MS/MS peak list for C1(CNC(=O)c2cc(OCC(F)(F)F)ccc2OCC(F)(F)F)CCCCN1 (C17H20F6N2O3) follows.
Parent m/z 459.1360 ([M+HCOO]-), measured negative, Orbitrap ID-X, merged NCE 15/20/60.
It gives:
```text
44.9978:1000
125.0238:22
135.0081:33
146.0241:33
159.0318:73
179.0819:27
192.0094:85
269.0923:34
270.1001:312
290.1064:374
353.1108:368 <C17H16F3N2O3->
373.1169:466 <C17H17F4N2O3->
393.1231:51 <C17H18F5N2O3->
413.1296:327 <C17H19F6N2O3->
```
